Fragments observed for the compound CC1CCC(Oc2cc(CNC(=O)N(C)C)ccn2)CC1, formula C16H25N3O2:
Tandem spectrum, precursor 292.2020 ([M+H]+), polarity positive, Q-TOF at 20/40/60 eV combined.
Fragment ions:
- High, above 30% of base peak: 151.0512	196.1096
- Mid, 5-30%: 133.0406
- Low, below 5%: 72.0455	90.0348	105.0455	109.0530
CCS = 174.6
